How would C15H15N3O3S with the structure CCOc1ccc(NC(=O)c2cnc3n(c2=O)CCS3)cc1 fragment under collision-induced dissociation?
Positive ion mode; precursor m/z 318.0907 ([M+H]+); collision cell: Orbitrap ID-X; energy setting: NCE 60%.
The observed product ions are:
- 86.006 | 9,
- 103.032 | 18,
- 104.016 | 3,
- 113.017 | 16 [C4H5N2S+],
- 131.027 | 6,
- 181.007 | 22 [C7H5N2O2S+],
- 199.017 | 100,
- 213.066 | 5,
- 243.046 | 2,
- 272.049 | 3 [C13H10N3O2S+]
